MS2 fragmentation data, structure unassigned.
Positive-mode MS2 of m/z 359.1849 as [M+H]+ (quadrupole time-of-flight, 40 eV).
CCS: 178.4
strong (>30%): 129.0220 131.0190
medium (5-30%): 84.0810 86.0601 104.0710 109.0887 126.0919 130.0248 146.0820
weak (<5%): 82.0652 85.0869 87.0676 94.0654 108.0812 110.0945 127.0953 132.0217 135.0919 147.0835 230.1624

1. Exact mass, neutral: 358.1772
2. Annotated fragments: 146.0820 C6H12NO3+; 129.0220 C5H6ClN2+; 126.0919 C7H12NO+
3. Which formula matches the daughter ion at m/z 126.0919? C7H12NO+
4. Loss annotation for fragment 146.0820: C10H16ClN3
5. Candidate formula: C16H27ClN4O3
6. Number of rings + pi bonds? 5
7. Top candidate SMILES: CN(C)C(=O)COCC1CN(Cc2c(Cl)cnn2C)CC(C)(C)O1
8. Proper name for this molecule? 2-({4-[(4-chloro-1-methyl-1H-pyrazol-5-yl)methyl]-6,6-dimethylmorpholin-2-yl}methoxy)-N,N-dimethylacetamide
